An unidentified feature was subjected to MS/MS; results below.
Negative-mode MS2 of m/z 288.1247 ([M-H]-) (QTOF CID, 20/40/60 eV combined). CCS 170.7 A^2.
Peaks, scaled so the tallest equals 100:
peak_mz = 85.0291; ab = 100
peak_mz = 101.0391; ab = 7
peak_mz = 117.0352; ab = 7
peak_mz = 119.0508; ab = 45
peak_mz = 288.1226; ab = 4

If [M-H]- is correct, the neutral compound is 288.1247 + 1.0073 = 289.1320 Da.
10 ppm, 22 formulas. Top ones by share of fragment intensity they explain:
C9H19N7O2S -0.4 ppm, 100%
C16H19NO4 +2.0 ppm, 100%
C10H20N5O3P +5.5 ppm, 100%
C14H16FN5O -6.6 ppm, 100%
C9H16FN7O3 +7.3 ppm, 100%
Tie-break: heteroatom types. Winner C16H19NO4 (+2.0 ppm, RDBE 8); runner-up C9H19N7O2S needs more element kinds.
Fragments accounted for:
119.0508 C8H7O-, loss of C8H11NO3
117.0352 C8H5O-, loss of C8H13NO3
101.0391 C8H5-, loss of C8H13NO4
85.0291 C4H5O2-, loss of C12H13NO2
ID: CC1CN(C(=O)C2(C(=O)O)CC2)CC(c2ccccc2)O1  FORMULA: C16H19NO4
